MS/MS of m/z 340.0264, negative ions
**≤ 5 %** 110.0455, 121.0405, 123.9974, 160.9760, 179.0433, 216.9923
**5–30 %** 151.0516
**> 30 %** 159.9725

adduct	[M-H]-
neutral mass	341.0334
formula	C14H13Cl2N3O3
smiles	CCc1ocnc1C(=O)NCC(=O)Nc1cc(Cl)ccc1Cl
instrument	Bruker timsTOF Pro 2
collision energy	40 eV
ccs	179.2
